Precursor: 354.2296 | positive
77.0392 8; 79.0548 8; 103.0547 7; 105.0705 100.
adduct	[M+H]+
neutral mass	353.2216
formula	C20H27N5O
fragments	105.0705 C8H9+, 103.0547 C8H7+, 79.0548 C6H7+, 77.0392 C6H5+
diagnostic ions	77.0392 = phenyl
smiles	Cc1ccccc1C(C(=O)N1CCC(c2nn[nH]n2)CC1)C1CCCC1
instrument	Bruker timsTOF Pro 2
collision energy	60 eV
ccs	188.1
